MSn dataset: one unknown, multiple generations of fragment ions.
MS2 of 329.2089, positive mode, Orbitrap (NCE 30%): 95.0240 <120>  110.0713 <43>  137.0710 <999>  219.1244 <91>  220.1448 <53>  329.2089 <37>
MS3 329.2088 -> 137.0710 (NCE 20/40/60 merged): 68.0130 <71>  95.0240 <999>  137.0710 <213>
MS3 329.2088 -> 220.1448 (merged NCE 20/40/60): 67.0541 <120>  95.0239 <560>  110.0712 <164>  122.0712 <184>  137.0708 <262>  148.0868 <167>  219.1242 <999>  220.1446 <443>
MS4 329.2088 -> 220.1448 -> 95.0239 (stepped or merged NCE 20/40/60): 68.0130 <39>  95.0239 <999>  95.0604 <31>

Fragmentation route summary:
C17H25N6O+ -(C10H16N4)-> C7H9N2O+
C17H25N6O+ -(C5H7N3)-> C12H18N3O+ -(C8H15N)-> C4H3N2O+
Adduct: [M+H]+
Formula: C17H24N6O
Smiles: n1ncccc1N(C)C1CCN(C(=O)c2cnn(C(C)C)c2)CC1
Name: N-methyl-N-{1-[1-(propan-2-yl)-1H-pyrazole-4-carbonyl]piperidin-4-yl}pyridazin-3-amine
